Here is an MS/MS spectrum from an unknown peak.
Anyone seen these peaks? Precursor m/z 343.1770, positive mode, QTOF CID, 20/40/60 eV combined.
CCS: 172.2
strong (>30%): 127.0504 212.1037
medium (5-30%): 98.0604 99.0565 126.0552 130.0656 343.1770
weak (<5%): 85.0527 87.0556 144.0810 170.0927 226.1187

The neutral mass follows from [M+H]+ as 343.1770 - 1.0073 = 342.1697 Da.
Accurate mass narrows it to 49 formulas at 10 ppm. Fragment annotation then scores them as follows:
C11H22N10OS -0.4 ppm, 100%
C18H22N4O3 +1.6 ppm, 100%
C15H23FN4O4 -1.8 ppm, 100%
C16H27N2O4P -3.3 ppm, 100%
Result: C18H22N4O3 (+1.6 ppm, RDBE 10). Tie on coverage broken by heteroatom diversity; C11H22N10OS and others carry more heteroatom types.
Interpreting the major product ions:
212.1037 C9H14N3O3+, loss of C9H9N
130.0656 C9H8N+, loss of C9H15N3O3; indolylmethyl (quinolinium)
127.0504 C5H7N2O2+, loss of C13H16N2O
126.0552 C6H8NO2+, loss of C12H15N3O
99.0565 C4H7N2O+, loss of C14H16N2O2
98.0604 C5H8NO+, loss of C13H15N3O2
Confirmed: O=C(CN1CCOCC1Cc1c[nH]c2ccccc12)N1CCNC1=O (C18H22N4O3).
